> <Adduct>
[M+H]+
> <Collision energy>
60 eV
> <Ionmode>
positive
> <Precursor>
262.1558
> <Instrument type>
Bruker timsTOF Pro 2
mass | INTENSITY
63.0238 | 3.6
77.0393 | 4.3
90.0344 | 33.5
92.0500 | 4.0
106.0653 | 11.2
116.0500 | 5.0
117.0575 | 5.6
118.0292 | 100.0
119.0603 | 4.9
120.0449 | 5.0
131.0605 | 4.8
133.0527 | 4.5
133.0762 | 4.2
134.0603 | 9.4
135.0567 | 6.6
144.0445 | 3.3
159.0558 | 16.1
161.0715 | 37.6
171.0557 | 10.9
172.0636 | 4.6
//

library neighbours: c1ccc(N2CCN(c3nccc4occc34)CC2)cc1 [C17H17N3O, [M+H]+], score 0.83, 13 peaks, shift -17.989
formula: C14H19N3O2
precursor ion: C14H20N3O2+
rdbe: 7
smiles: OCCCN1CCN(c2nccc3occc23)CC1
